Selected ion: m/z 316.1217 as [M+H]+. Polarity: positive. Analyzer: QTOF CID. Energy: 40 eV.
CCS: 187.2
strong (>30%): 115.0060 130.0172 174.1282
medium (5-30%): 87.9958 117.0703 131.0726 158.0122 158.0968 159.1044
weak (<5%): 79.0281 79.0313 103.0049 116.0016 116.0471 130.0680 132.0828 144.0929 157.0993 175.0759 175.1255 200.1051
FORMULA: C17H18ClN3O
SMILES: CC(C)c1ccc2c(c1)C(NC(=O)c1ncncc1Cl)CC2
